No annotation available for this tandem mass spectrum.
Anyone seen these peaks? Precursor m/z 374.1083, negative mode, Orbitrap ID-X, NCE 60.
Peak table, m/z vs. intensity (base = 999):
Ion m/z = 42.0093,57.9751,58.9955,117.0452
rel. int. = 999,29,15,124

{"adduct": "[M-H]-", "neutral_mass": "375.1154", "precursor_ion": "C20H16N5OS-", "formula": "C20H17N5OS", "rdbe": "15", "groups": "amide; thioether; benzene ring", "smiles": "O=C(CCSc1nnnn1-c1ccccc1)Nc1cccc2ccccc12"}
